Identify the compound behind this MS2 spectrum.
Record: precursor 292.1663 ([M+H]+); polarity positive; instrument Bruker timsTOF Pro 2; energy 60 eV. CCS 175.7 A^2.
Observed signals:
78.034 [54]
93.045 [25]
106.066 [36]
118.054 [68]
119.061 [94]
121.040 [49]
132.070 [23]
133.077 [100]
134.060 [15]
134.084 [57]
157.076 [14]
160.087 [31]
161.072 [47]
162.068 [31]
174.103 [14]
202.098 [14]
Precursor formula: C15H22N3O3+. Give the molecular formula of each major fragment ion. 134.084 C8H10N2+, 133.077 C8H9N2+, 119.061 C7H7N2+, 118.054 C7H6N2+, 78.034 C5H4N+. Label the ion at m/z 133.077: C8H9N2+. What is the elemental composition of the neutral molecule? C15H21N3O3. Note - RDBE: 7. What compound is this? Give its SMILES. CCC(C)(NC(=O)c1ccc(NC2CC2)nc1)C(=O)OC.
